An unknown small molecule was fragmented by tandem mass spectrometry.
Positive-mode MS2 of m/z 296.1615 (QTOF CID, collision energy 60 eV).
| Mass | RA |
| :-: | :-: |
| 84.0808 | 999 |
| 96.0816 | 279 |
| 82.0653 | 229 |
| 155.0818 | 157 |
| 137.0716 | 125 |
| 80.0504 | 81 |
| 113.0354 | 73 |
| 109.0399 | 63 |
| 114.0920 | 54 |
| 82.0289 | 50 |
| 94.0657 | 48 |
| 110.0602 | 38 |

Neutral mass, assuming [M+H]+: 296.1615 - 1.0073 = 295.1542 Da.
Q: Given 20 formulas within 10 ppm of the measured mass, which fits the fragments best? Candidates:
C14H21N3O4 +3.4 ppm, 100%
C12H18FN7O -5.0 ppm, 97%
C8H22N7O3P +6.9 ppm, 91%
C9H19F2N7O2 -8.8 ppm, 91%
C13H24F2NO2P +10.0 ppm, 94%
Result: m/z 113.0354 explained (C4H5N2O2+, C14H21N3O4); not explained (C12H18FN7O).
Preferred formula C14H21N3O4 -- +3.4 ppm, RDBE 6, strongest fragment support.
Fragment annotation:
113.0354 C4H5N2O2+, loss of C10H17NO2
96.0816 C6H10N+, loss of C8H12N2O4
84.0808 C5H10N+, loss of C9H12N2O4; tetrahydropyridinium (piperidine type)
82.0653 C5H8N+, loss of C9H14N2O4
80.0504 C5H6N+, loss of C9H16N2O4
Cleaved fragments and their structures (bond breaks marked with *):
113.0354 *Cn1nc(C)oc1=O
84.0808 *C1CCCN(*)C1
82.0653 *C1CCCN(*)C1
80.0504 *C1CCCN(*)C1
Compound: 3-{2-[3-(cyclopropylmethoxy)piperidin-1-yl]-2-oxoethyl}-5-methyl-2,3-dihydro-1,3,4-oxadiazol-2-one. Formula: C14H21N3O4. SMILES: Cc1nn(CC(=O)N2CCCC(OCC3CC3)C2)c(=O)o1.
